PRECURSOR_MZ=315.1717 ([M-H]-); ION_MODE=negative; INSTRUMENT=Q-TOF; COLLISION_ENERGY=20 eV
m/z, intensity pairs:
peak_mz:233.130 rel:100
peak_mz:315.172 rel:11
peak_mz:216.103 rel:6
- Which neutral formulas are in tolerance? C10H26ClFN6O2 (0.0 ppm), C18H24N2O3 (+0.9 ppm), C11H24N8OS (-1.3 ppm); 24 CHNOPSFCl formulas within 10 ppm
- Determine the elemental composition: C18H24N2O3
- Exercise: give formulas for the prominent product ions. 233.130 C13H17N2O2-, 216.103 C13H14NO2-
- Annotation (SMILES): C#CCC(CO)NC(=O)CNC(=O)c1ccc(C(C)(C)C)cc1
